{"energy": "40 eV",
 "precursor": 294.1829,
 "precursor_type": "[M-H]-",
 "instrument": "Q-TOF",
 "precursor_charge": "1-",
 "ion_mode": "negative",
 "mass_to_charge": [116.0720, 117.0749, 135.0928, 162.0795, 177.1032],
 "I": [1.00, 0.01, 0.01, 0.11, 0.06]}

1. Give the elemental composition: C15H25N3O3
2. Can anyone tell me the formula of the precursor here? C15H24N3O3-
3. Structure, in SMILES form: CCCN(CC(=O)O)C(=O)Cc1c(CC)nn(C)c1CC
4. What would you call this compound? 2-[2-(3,5-diethyl-1-methyl-1H-pyrazol-4-yl)-N-propylacetamido]acetic acid
